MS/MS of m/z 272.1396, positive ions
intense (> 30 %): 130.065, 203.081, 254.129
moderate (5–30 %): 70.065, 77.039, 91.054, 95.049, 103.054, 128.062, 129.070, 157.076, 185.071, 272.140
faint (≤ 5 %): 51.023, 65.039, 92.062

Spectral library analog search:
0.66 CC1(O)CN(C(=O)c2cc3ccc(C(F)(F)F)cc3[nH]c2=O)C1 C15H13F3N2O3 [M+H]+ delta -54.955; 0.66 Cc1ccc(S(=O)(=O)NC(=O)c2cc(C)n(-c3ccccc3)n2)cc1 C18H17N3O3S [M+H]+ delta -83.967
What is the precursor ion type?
[M+H]+
Empirical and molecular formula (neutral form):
C15H17N3O2
Note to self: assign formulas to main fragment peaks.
254.129 C15H16N3O+, 185.071 C11H9N2O+, 91.054 C7H7+, 77.039 C6H5+, 70.065 C4H8N+
Substructure-indicative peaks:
77.039 = phenyl
In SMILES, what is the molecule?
Cc1ccc(-c2cc(C(=O)NC3(CO)CC3)[nH]n2)cc1
Instrument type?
Orbitrap ID-X, MSn scans merged into one pseudo-MS2
Which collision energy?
merged NCE 15/20/40/60
